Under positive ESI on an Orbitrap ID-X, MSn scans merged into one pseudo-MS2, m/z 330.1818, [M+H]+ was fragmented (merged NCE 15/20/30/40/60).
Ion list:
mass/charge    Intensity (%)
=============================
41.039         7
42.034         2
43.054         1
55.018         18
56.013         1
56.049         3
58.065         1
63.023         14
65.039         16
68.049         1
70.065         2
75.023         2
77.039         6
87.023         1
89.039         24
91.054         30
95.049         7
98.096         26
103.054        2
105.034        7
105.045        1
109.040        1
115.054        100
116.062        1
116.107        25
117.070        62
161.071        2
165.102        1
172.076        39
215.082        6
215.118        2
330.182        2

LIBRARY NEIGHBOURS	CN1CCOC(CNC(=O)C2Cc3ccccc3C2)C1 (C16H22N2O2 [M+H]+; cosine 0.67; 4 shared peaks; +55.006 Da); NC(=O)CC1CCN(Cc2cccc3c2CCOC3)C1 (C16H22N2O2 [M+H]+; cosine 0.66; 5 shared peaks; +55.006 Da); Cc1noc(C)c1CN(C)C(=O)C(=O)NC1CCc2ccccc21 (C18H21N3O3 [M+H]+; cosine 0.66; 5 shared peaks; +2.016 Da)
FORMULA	C18H23N3O3
PRECURSOR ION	C18H24N3O3+
SMILES	CC1CN(C(=O)NC(C)c2ncc(-c3ccccc3)o2)CC(C)O1
